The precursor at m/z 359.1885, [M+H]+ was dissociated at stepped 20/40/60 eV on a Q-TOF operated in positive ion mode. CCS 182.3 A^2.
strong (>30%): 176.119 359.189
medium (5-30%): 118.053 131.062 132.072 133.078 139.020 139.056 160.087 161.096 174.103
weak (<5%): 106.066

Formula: C19H23FN4O2
Smiles: CCOc1c(F)cccc1C(=O)N1CCCC1c1ccc(N(C)C)nn1
